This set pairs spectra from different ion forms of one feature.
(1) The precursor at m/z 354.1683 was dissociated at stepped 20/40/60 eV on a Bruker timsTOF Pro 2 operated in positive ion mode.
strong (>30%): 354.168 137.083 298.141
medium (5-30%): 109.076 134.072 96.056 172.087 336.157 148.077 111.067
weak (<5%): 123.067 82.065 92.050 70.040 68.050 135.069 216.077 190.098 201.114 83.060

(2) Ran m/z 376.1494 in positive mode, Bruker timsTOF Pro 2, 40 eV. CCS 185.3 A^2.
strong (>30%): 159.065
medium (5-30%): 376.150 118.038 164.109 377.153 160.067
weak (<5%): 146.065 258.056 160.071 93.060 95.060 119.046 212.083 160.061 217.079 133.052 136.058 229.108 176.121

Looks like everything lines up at 353.1610 from 354.1683 as [M+H]+, 353.1602 from 376.1494 as [M+Na]+ neutral.
Question: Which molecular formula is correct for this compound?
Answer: C17H19N7O2
Question: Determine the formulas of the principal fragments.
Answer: from the [M+H]+ precursor, 298.141 C14H16N7O+; 172.087 C10H10N3+; 137.083 C6H9N4+; 134.072 C7H8N3+; 96.056 C4H6N3+
Question: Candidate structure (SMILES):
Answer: CCC(=O)Nc1cccc(-c2noc(C3Cn4cnnc4CN3C)n2)c1
